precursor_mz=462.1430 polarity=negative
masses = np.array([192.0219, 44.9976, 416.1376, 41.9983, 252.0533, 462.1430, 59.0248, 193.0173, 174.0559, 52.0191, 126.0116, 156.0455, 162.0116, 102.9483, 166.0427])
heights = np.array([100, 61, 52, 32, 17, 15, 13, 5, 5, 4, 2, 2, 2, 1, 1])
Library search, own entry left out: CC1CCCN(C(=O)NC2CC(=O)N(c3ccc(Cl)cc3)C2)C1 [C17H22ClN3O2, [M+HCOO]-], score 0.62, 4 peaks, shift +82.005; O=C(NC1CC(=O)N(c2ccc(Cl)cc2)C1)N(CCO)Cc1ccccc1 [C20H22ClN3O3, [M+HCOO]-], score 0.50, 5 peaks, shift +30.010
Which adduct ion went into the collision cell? [M+HCOO]-
Q: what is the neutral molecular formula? C21H24ClN3O4
Which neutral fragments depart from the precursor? CH2O2 (formic acid from the adduct) to 416.1376
Number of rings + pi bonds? 11
Structure, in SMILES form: COc1ccc(CCNC(=O)NC2CC(=O)N(c3ccc(Cl)cc3)C2)cc1OC
Instrument: Orbitrap ID-X, MSn scans merged into one pseudo-MS2
CE: NCE 15/20/40/60 merged
